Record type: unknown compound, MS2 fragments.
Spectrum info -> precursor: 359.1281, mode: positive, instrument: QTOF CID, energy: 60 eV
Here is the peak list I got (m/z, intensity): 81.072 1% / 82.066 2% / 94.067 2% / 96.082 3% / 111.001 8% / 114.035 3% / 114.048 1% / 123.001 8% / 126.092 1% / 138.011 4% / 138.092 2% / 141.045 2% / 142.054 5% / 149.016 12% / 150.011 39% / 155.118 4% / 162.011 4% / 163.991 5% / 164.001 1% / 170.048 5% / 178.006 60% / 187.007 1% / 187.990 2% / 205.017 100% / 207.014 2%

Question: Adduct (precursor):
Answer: [M+H]+
Question: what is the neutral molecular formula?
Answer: C18H19ClN4O2
Question: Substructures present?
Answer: amide, lactam, benzene ring, piperidine, pyrazole, aryl chloride
Question: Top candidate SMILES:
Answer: O=C1CC2(CCN(C(=O)c3c[nH]nc3-c3ccccc3Cl)CC2)CN1
Question: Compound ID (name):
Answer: 8-[3-(2-chlorophenyl)-1H-pyrazole-4-carbonyl]-2,8-diazaspiro[4.5]decan-3-one
